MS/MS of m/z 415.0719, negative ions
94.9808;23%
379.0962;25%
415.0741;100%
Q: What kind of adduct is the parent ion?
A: [M+Cl]-
Q: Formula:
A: C19H21ClO6
Q: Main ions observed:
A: 379.0962 C19H20ClO6-
Q: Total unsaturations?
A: 9
Q: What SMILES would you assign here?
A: OCC1OC(c2ccc(Cl)c(Cc3ccc(O)cc3)c2)C(O)C(O)C1O
Q: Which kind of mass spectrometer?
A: Orbitrap ID-X
Q: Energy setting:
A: NCE 20%
